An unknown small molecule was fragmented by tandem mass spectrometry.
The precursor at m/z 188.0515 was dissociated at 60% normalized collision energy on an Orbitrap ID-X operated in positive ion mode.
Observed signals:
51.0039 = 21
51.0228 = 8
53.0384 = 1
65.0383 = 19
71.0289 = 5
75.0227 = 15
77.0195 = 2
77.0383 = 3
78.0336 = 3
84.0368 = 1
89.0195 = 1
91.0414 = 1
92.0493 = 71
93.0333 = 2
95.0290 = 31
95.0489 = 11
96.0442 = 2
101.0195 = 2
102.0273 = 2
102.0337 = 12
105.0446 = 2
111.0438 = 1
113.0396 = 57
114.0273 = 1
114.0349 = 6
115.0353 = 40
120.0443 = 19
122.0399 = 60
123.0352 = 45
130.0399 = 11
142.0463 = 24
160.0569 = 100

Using [M+H]+, the arithmetic 188.0515 - 1.0073 gives 187.0442 Da for M.
2 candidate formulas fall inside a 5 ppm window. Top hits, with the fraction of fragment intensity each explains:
C8H7F2NO2 -1.4 ppm, 88%
C11H6FNO +4.7 ppm, 56%
Fragment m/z 160.0569 (C7H8F2NO+) is derivable from C8H7F2NO2 only; C11H6FNO lacks the atoms for it.
C8H7F2NO2 explains the most fragment signal, so it is taken as the formula (-1.4 ppm, 5 rings plus double bonds).
Interpretation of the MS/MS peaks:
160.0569 C7H8F2NO+, loss of carbon monoxide (CO)
142.0463 C7H6F2N+, loss of formic acid (or H2O + CO) (CH2O2)
122.0399 C7H5FN+, loss of CH3FO2
120.0443 C7H6NO+, loss of CH2F2O
102.0337 C7H4N+, loss of CH4F2O2
92.0493 C6H6N+, loss of C2H2F2O2
77.0383 C6H5+, loss of C2H3F2NO2
75.0227 C6H3+, loss of C2H5F2NO2
51.0039 CHF2+, loss of C7H7NO2
Assign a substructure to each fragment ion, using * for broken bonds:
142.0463 *c1cc(C)c(C(F)F)cn1
120.0443 *C(=O)c1cc(C)c(*)cn1
92.0493 *c1cc(C)c(*)cn1
Formula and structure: C8H7F2NO2; Cc1cc(C(=O)O)ncc1C(F)F
